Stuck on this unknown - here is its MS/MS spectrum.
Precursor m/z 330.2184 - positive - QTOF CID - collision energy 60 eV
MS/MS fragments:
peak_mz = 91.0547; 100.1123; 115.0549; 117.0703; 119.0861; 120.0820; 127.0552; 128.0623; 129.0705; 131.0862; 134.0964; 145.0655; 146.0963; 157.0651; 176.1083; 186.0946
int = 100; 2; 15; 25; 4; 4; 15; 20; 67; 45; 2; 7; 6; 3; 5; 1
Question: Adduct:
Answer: [M+H]+
Question: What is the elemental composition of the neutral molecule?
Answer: C19H27N3O2
Question: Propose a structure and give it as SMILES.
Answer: C=CCC(CC)NC(=O)NCC1CC(=O)N(C)C1c1ccccc1
